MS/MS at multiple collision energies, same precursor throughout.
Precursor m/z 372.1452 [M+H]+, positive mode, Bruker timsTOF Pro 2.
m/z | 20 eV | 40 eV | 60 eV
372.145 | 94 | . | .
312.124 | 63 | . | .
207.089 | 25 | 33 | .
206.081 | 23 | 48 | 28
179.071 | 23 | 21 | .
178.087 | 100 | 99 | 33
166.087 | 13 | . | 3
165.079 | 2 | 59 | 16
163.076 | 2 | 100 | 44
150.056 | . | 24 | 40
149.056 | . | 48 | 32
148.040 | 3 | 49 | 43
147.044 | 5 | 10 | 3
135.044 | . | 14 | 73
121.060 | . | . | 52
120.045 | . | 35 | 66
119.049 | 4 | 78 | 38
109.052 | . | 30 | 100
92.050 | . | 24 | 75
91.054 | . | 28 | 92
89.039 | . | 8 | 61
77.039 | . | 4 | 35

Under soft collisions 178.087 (C10H12NO2+) leads; under hard collisions 109.052 (C6H7NO+) leads.
Main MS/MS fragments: 312.124 C18H18NO4+, 206.081 C11H12NO3+, 179.071 C10H11O3+, 178.087 C10H12NO2+, 166.087 C9H12NO2+, 165.079 C9H11NO2+, 163.076 C10H11O2+, 150.056 C8H8NO2+. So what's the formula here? C20H21NO6. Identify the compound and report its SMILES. O1CCCOc2cc(NC(=O)COc3ccc(CC(=O)OC)cc3)ccc21. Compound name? methyl 2-(4-{[(3,4-dihydro-2H-1,5-benzodioxepin-7-yl)carbamoyl]methoxy}phenyl)acetate.
